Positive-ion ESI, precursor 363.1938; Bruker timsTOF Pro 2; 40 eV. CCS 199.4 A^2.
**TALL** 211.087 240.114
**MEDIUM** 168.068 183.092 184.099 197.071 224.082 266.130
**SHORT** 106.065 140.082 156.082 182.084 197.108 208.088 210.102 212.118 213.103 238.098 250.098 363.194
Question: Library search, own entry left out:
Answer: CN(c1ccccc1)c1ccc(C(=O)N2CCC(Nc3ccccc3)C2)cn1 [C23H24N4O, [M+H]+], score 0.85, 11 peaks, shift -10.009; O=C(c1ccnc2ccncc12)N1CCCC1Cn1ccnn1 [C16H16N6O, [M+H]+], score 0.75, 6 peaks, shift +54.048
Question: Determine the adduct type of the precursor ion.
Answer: [M+H]+
Question: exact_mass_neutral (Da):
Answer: 362.1855
Question: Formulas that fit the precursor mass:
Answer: C13H28F2N2O7 (+0.2 ppm), C20H22N6O (+2.8 ppm), C16H27F5O3 (-4.2 ppm), C11H25F3N6O4 (-6.7 ppm), C17H32ClN2O2P (-6.8 ppm); 53 CHNOPSFCl formulas within 10 ppm
Question: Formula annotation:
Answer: C20H22N6O
Question: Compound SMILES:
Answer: Cc1nc(C)n(C2CN(C(=O)c3ccc(N(C)c4ccccc4)nc3)C2)n1
Question: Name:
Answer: 5-[3-(3,5-dimethyl-1H-1,2,4-triazol-1-yl)azetidine-1-carbonyl]-N-methyl-N-phenylpyridin-2-amine
